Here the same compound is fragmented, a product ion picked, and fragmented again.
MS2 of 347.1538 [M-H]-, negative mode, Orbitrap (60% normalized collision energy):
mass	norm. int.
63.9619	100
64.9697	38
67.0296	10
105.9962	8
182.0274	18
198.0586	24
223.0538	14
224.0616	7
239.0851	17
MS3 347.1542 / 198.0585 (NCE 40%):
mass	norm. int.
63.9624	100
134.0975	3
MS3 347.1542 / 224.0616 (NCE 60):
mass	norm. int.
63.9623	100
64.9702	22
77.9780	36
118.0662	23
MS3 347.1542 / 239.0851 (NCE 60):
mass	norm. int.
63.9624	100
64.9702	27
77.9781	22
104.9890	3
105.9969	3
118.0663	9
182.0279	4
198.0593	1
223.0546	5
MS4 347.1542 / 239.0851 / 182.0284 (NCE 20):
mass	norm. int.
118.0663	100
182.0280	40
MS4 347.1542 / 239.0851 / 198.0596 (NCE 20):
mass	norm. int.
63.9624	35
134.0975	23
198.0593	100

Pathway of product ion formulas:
C17H23N4O2S-, minus C8H11N3 gives C9H12NO2S-
C17H23N4O2S-, minus C7H11N2 gives C10H12N2O2S-
C17H23N4O2S-, minus C6H8N2 gives C11H15N2O2S-, minus C3H7N gives C8H8NO2S-
C17H23N4O2S-, minus C6H8N2 gives C11H15N2O2S-, minus C2H3N gives C9H12NO2S-
1. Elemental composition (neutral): C17H24N4O2S
2. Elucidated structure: Cc1ccc(S(=O)(=O)NC2CC(Cn3cccn3)C2)cc1N(C)C
